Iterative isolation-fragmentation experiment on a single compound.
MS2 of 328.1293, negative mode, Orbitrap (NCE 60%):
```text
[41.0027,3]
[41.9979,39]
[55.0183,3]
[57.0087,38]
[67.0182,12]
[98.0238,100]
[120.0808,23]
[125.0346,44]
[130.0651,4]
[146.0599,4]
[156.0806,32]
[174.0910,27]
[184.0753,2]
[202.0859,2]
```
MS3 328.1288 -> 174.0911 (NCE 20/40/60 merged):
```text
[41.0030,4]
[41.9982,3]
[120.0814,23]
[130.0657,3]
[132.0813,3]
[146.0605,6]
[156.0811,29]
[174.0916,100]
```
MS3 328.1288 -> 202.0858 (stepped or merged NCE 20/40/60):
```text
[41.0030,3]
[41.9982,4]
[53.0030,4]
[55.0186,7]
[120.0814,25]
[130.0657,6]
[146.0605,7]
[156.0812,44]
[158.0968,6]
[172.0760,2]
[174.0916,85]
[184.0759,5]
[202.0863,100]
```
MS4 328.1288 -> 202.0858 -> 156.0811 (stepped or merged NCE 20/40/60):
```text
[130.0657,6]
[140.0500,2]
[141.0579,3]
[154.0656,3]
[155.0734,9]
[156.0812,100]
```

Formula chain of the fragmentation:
C17H18N3O4- -(C6H6N2O3)-> C11H12NO-
C17H18N3O4- -(C5H6N2O2)-> C12H12NO2- -(CH2O2)-> C11H10N-
Adduct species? [M-H]-
Which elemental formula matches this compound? C17H19N3O4
Predicted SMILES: Cc1ccc(NC(=O)CCC(=O)NNC(=O)c2ccco2)c(C)c1
